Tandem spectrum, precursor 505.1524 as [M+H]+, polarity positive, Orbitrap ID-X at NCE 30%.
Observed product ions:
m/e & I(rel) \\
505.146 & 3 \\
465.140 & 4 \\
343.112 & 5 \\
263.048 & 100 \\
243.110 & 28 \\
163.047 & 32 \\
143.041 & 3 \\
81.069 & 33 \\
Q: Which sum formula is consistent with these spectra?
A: C24H23F3N4O3S
Q: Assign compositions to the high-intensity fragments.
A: 263.048 C12H11N2O3S+; 163.047 C6H6F3N2+; 81.069 C6H9+
Q: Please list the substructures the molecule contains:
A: amide; sulfone; benzene ring; pyridine; trifluoromethyl
Q: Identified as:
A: CCR6 inhibitor 1
Q: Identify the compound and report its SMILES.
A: NC(=O)c1cc(-c2ccc(S(=O)(=O)C3CCC(Nc4ccc(C(F)(F)F)cn4)CC3)cc2)ccn1
